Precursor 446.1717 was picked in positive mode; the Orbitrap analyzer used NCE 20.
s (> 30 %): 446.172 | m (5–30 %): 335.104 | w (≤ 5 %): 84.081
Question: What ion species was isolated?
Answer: [M+H]+
Question: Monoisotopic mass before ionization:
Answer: 445.1647
Question: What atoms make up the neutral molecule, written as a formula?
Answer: C20H26F3N3O3S
Question: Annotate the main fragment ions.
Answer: 335.104 C14H18F3N2O2S+
Question: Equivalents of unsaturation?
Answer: 8
Question: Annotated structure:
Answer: C1(N2CCCN(S(=O)(=O)c3ccccc3C(F)(F)F)CC2)CCN(CC2CC2)C1=O
